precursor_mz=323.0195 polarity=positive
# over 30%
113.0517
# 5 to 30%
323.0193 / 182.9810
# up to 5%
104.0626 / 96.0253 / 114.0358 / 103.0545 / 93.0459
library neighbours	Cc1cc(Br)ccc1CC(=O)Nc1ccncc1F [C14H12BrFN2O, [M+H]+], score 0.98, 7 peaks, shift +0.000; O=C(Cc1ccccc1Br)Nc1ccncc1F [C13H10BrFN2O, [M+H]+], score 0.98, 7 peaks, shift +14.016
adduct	[M+H]+
neutral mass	322.0117
formula	C14H12BrFN2O
fragments	113.0517 C5H6FN2+
smiles	c1(F)cnccc1NC(=O)Cc1cccc(Br)c1C
instrument	Bruker timsTOF Pro 2
collision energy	20/40/60 eV combined
ccs	166.2
